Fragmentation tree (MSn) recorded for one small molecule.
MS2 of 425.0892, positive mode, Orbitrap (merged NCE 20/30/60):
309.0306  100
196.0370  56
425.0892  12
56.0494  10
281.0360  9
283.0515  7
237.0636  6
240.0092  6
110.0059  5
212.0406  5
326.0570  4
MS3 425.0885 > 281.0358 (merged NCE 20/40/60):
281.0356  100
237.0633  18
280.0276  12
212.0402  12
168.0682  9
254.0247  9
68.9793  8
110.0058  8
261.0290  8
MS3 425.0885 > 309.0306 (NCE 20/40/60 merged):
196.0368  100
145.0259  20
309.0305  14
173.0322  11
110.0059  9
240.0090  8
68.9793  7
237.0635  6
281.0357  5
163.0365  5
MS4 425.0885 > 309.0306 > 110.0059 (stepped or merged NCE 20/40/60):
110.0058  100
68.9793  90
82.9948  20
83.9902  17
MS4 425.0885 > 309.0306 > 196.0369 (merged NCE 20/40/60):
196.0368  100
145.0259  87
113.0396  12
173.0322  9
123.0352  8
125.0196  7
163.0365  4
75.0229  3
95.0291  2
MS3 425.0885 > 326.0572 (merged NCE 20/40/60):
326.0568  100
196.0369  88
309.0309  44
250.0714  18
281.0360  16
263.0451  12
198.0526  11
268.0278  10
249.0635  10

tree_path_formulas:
C18H16F3N4O3S+ -(C4H8N2O2)-> C14H8F3N2OS+
C18H16F3N4O3S+ -(C4H5NO2)-> C14H11F3N3OS+
Adduct: [M+H]+
Formula: C18H15F3N4O3S
Smiles: Cc1nn(-c2cccc(C(F)(F)F)c2)c2sc(C(=O)NCC3CNC(=O)O3)cc12
